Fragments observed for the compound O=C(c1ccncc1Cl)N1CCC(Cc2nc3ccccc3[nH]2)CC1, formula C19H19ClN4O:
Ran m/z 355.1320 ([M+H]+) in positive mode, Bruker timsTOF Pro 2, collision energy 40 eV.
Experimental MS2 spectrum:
HIGH, > 30 % | 132.068 139.990 199.123 355.132
MID, 5–30 % | 111.995 114.011 131.061 145.076
Collision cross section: 182.1
